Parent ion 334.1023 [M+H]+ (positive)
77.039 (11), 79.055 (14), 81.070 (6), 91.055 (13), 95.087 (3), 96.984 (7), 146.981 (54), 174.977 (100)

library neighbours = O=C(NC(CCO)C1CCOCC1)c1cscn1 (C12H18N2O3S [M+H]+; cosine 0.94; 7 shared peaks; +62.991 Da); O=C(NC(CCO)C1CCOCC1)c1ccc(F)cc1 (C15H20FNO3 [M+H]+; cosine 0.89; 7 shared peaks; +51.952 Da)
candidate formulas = C16H13F6N (-0.6 ppm), C15H18ClF2NO3 (+2.1 ppm), C15H21ClFNO2S (-4.6 ppm), C12H25Cl2NO3S (+5.4 ppm), C12H16FN3O7 (-6.6 ppm); 71 CHNOPSFCl formulas within 10 ppm
formula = C15H18ClF2NO3
fragments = 174.977 C7H2ClF2O+; 146.981 C6H2ClF2+; 79.055 C6H7+
rdbe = 6
smiles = O=C(NC(CCO)C1CCOCC1)c1cc(F)c(Cl)cc1F
instrument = Bruker timsTOF Pro 2
collision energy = 60 eV
ccs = 173.0
